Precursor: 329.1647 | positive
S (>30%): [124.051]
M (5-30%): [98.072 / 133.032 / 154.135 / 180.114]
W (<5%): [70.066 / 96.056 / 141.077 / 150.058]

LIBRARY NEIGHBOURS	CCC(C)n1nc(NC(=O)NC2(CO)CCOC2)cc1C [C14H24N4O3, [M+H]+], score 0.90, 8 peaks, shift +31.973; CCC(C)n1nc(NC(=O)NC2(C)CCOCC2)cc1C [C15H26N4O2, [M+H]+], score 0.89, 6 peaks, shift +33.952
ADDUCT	[M+H]+
NEUTRAL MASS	328.1569
CANDIDATE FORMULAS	C14H30ClO4P (+1.2 ppm), C14H24N4O3S (+1.6 ppm), C12H29N2O4PS (-3.5 ppm), C13H27Cl2FN4 (-6.9 ppm); 43 CHNOPSFCl formulas within 10 ppm
FORMULA	C14H24N4O3S
RDBE	5
SMILES	CCC(C)n1nc(NC(=O)NC2(C)CCS(=O)(=O)C2)cc1C
INSTRUMENT	Bruker timsTOF Pro 2
COLLISION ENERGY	40 eV
CCS	178.3
